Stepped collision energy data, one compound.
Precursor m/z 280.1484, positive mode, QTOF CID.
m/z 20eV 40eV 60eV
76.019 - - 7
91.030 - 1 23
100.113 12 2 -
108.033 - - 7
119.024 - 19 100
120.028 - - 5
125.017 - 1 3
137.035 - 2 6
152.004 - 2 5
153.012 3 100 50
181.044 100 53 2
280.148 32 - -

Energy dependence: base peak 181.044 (C8H9N2OS+) at low CE -> 119.024 (C6H3N2O+) at high CE.
Adduct: [M+H]+
Formula: C14H21N3OS
Name: N-[6-(ethylsulfanyl)pyridin-3-yl]azepane-1-carboxamide
Smiles: c1cc(NC(=O)N2CCCCCC2)cnc1SCC
